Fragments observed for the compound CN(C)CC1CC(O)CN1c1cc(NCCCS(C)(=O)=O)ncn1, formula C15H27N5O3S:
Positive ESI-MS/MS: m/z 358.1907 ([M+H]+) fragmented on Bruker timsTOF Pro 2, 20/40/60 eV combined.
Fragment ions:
1) 135.067 14
2) 136.075 5
3) 149.089 4
4) 163.098 11
5) 165.082 3
6) 177.090 32
7) 178.122 4
8) 189.113 3
9) 205.109 7
10) 206.117 58
11) 233.140 27
12) 255.092 4
13) 295.122 3
14) 313.134 75
15) 315.131 6
16) 358.192 100
CCS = 185.2
